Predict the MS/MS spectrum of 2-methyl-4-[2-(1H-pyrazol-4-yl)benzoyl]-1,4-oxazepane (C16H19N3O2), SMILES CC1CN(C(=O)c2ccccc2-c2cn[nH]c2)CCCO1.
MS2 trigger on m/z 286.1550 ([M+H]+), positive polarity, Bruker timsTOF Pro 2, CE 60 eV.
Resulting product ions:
89.0390; 712 "C7H5+" / 115.0548; 118 / 116.0498; 1000 "C8H6N+" / 126.0348; 119 "C9H4N+" / 142.0529; 150 "C9H6N2+" / 143.0602; 73 "C9H7N2+" / 153.0452; 524 "C10H5N2+" / 154.0437; 74
Collision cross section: 163.6
